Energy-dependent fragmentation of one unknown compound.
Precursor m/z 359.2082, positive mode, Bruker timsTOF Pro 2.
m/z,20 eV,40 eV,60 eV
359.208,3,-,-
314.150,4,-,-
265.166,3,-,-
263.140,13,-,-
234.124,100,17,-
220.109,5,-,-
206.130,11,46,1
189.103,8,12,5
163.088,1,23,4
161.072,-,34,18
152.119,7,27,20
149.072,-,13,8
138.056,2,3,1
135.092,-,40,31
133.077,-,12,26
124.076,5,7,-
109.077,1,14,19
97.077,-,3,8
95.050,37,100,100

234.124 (C12H16N3O2+) rules the low-energy spectrum, and 95.050 (C6H7O+) rules the high-energy one.
1. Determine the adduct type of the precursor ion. [M+H]+
2. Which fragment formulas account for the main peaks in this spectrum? 263.140 C14H19N2O3+; 234.124 C12H16N3O2+; 206.130 C11H16N3O+; 189.103 C11H13N2O+; 163.088 C9H11N2O+; 161.072 C9H9N2O+; 152.119 C8H14N3+; 149.072 C8H9N2O+
3. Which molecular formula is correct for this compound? C19H26N4O3
4. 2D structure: n1(C)ncc(C2C(C(=O)N(C)Cc3occc3C)CC(=O)N2CC)c1C
